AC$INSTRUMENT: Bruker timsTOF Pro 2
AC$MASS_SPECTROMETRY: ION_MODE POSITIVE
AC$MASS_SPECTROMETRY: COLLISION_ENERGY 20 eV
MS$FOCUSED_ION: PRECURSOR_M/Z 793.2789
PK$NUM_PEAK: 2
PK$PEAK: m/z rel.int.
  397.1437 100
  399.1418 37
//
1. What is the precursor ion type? [2M+H]+
2. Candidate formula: C21H21ClN4O2
3. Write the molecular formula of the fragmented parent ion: C42H43Cl2N8O4+
